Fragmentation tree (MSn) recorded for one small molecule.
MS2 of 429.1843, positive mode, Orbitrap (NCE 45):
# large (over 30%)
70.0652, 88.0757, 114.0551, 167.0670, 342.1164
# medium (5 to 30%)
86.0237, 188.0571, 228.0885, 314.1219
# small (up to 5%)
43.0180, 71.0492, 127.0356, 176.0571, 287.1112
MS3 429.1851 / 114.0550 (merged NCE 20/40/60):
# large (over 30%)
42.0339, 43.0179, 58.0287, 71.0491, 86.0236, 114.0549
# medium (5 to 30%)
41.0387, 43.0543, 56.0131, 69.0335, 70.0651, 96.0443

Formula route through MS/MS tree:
C21H23F2N6O2+, minus C16H15F2N5 gives C5H8NO2+
1. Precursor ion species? [M+H]+
2. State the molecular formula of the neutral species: C21H22F2N6O2
3. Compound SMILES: O=C(Nc1cnn2ccc(N3CCCC3c3cc(F)ccc3F)nc12)N1CCC(O)C1
4. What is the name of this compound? Larotrectinib
